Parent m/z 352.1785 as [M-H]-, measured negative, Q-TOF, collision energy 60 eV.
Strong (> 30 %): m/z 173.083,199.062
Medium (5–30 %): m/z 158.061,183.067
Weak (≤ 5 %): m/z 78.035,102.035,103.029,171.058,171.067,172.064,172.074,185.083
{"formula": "C19H23N5O2", "fragments": "199.062 C10H7N4O-; 183.067 C10H7N4-; 173.083 C9H9N4-; 171.067 C9H7N4-", "smiles": "Cc1c(-c2ccncc2)n[nH]c1NC(=O)C1CC(=O)N(C2CCCC2)C1"}
